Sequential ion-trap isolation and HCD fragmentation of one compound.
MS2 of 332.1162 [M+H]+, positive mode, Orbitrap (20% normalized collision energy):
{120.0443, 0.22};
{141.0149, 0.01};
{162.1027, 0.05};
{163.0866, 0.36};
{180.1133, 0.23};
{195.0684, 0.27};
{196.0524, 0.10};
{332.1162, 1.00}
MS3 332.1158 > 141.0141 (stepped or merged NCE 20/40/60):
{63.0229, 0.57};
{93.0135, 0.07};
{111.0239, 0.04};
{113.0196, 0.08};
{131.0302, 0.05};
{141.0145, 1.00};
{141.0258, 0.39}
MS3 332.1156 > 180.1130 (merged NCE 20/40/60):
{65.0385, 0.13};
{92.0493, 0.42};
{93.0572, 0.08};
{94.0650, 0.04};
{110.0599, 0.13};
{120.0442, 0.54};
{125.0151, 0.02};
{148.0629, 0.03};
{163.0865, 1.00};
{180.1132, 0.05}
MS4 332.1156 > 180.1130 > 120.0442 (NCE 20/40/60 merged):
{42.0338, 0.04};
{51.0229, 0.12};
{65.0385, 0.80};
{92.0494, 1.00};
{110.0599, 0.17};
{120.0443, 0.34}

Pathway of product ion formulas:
C17H19ClN3O2+ -(C8H5ClO)-> C9H14N3O+ -(C2H8N2)-> C7H6NO+
FORMULA: C17H18ClN3O2
SMILES: Cc1ccc(C(=O)NCCNC(=O)Cc2ccc(Cl)cc2)cn1
NAME: N-(2-{[(4-chlorophenyl)acetyl]amino}ethyl)-6-methylnicotinamide
